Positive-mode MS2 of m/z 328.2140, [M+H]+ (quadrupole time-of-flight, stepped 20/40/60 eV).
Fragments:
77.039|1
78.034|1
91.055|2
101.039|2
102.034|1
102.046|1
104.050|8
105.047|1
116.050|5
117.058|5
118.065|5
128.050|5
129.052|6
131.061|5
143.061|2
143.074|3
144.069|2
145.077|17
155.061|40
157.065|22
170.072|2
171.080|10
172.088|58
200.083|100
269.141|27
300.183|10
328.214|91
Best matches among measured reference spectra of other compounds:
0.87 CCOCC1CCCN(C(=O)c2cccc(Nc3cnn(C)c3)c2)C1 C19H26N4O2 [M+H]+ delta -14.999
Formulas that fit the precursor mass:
C10H27ClFN9 (+1.6 ppm), C18H25N5O (+2.5 ppm), C18H33NS2 (+3.9 ppm), C12H27F2N5O3 (-4.5 ppm), C14H31ClFN3O2 (-6.6 ppm); 17 CHNOPSFCl formulas within 10 ppm
What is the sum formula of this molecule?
C18H25N5O
Q: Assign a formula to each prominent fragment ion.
269.141 C15H17N4O+; 200.083 C11H10N3O+; 172.088 C10H10N3+; 157.065 C11H9O+; 155.061 C10H7N2+
Q: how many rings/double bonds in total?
9
Groups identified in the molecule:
amide, tertiary amine, aniline nitrogen, benzene ring, pyrrolidine, pyrazole
Predicted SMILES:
CCN(C)C1CCN(C(=O)c2cccc(Nc3cnn(C)c3)c2)C1
